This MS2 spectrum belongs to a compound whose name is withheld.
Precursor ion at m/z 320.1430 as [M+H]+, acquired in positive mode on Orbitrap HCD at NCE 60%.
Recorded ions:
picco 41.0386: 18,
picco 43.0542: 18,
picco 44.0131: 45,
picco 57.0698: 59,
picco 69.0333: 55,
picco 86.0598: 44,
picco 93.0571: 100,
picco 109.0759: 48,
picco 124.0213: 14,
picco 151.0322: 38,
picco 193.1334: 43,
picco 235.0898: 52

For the [M+H]+ case the neutral comes to 320.1430 - 1.0073 = 319.1357 Da.
At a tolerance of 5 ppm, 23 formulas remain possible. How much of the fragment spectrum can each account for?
C16H21N3O2S +0.9 ppm, 100%
C13H22FN3O3S -2.7 ppm, 90%
C11H16F3N7O -3.5 ppm, 81%
C13H19F2N3O4 +4.3 ppm, 81%
Top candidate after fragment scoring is C16H21N3O2S at +0.9 ppm with RDBE 8.
The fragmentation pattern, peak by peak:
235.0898 C12H15N2OS+, loss of C4H7NO
109.0759 C6H9N2+, loss of C10H13NO2S
93.0571 C6H7N+, loss of C10H15N2O2S
86.0598 C4H8NO+, loss of C12H14N2OS
69.0333 C4H5O+, loss of C12H17N3OS
57.0698 C4H9+, loss of C12H13N3O2S; butyl cation
44.0131 CH2NO+, loss of C15H20N2OS
Answer: N-({4-[(3-methylbutanoyl)amino]phenyl}carbamothioyl)cyclopropanecarboxamide; C16H21N3O2S; CC(C)CC(=O)Nc1ccc(NC(=S)NC(=O)C2CC2)cc1
